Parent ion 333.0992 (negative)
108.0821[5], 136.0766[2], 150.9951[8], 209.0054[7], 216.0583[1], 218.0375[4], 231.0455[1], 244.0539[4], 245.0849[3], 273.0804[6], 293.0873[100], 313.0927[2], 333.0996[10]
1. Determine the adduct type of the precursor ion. [M-H]-
2. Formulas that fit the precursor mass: C14H19FO8 (+0.2 ppm), C15H18ClF3N2O (+1.5 ppm), C13H22F4OS2 (+5.0 ppm); 79 CHNOPSFCl formulas within 10 ppm
3. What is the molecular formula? C15H18ClF3N2O
4. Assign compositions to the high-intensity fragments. 293.0873 C15H15ClFN2O-, 273.0804 C15H14ClN2O-, 218.0375 C12H9ClNO-, 209.0054 C10H5ClFNO-, 150.9951 C8H4ClO-, 108.0821 C7H10N-
5. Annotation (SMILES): O=C(CC1CCNCC1)NC(c1ccc(Cl)cc1)C(F)(F)F
6. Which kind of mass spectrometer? Bruker timsTOF Pro 2
7. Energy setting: 20/40/60 eV combined
8. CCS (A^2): 175.8
